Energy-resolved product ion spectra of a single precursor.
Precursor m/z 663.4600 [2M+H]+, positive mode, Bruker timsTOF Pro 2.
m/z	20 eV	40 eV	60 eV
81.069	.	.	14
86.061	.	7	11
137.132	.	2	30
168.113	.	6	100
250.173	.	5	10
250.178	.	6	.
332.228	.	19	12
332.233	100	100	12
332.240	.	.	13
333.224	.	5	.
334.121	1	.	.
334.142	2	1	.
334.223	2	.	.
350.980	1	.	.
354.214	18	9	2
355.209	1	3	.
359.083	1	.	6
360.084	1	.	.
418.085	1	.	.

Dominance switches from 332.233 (C19H30N3O2+) to 168.113 (C8H14N3O+) across the collision energy range.
{"fragments": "332.233 C19H30N3O2+; 168.113 C8H14N3O+; 137.132 C10H17+; 86.061 C4H8NO+; 81.069 C6H9+", "formula": "C19H29N3O2", "smiles": "Cn1cc(C2CN(C(=O)C3CCC4CCCCC4C3)CCO2)cn1"}
